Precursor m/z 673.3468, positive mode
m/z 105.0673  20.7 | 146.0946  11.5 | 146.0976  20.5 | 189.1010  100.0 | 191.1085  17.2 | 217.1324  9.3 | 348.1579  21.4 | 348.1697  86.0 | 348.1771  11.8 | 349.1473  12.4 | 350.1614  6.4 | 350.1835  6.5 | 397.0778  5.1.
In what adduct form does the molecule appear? [2M+Na]+. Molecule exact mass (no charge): 325.1790. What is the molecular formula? C19H23N3O2. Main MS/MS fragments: 217.1324 C13H17N2O+, 189.1010 C9H14N2NaO+, 146.0976 C10H12N+. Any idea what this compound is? 1-(5-cyclopropyl-1,2-oxazole-3-carbonyl)-N-methyl-N-phenylpiperidin-4-amine. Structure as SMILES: CN(c1ccccc1)C1CCN(C(=O)c2cc(C3CC3)on2)CC1. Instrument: Bruker timsTOF Pro 2. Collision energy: 60 eV. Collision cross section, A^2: 285.6.
